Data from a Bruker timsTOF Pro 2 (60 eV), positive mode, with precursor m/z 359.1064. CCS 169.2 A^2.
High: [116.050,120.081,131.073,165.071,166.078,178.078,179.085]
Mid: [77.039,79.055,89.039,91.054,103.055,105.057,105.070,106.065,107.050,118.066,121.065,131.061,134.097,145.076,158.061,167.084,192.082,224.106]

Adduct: [M+H-H2O]+
Precursor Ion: C18H19N2O4S+
Fragments: 131.073 C9H9N+; 120.081 C8H10N+; 118.066 C8H8N+; 116.050 C8H6N+; 107.050 C7H7O+; 91.054 C7H7+; 89.039 C7H5+; 77.039 C6H5+
Formula: C18H20N2O5S
Rdbe: 10
Groups: carboxylic acid; amide; sulfonamide; benzene ring
Smiles: CNS(=O)(=O)c1ccc(CCC(=O)NCc2ccc(C(=O)O)cc2)cc1
Name: 4-({3-[4-(methylsulfamoyl)phenyl]propanamido}methyl)benzoic acid
